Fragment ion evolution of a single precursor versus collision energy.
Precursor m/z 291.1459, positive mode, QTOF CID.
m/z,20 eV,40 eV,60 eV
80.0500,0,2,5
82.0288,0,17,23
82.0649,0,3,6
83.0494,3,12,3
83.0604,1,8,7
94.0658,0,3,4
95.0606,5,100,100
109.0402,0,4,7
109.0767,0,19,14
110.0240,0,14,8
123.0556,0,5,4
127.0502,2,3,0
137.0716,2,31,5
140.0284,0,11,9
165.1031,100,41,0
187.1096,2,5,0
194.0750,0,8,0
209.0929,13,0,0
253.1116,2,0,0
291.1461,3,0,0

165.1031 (C9H13N2O+) dominates at low energy and 95.0606 (C5H7N2+) at high energy.
Question: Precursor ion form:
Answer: [M+H]+
Question: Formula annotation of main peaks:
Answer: 209.0929 C10H13N2O3+; 165.1031 C9H13N2O+; 137.0716 C7H9N2O+; 110.0240 C5H4NO2+; 109.0767 C6H9N2+; 95.0606 C5H7N2+; 83.0494 C5H7O+; 82.0288 C4H4NO+
Question: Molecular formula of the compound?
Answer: C14H18N4O3
Question: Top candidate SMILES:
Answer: Cc1cc(C(=O)NC2CCCOC2c2cnn(C)c2)on1
